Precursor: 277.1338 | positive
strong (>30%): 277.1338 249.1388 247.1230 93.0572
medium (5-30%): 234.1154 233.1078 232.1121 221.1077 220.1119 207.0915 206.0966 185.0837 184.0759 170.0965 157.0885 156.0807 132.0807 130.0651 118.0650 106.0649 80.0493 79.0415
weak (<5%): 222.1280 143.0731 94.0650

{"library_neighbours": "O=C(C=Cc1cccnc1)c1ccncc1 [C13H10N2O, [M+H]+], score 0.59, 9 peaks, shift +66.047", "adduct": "[M+H]+", "neutral_mass": "276.1263", "candidate_formulas": "C18H16N2O (+0.9 ppm), C10H20N4O3S (+3.3 ppm), C6H19F2N6O2P (-3.6 ppm); 9 CHNOPSFCl formulas within 5 ppm", "formula": "C18H16N2O", "precursor_ion": "C18H17N2O+", "fragments": "249.1388 C17H17N2+; 247.1230 C17H15N2+; 221.1077 C15H13N2+; 156.0807 C11H10N+; 80.0493 C5H6N+", "class": "Organoheterocyclic compounds > Pyridines and derivatives", "groups": "ketone; pyridine", "smiles": "C1CC(=Cc2ccncc2)C(=O)C(=Cc2ccncc2)C1", "name": "SC66", "instrument": "Orbitrap ID-X", "collision_energy": "NCE 45"}
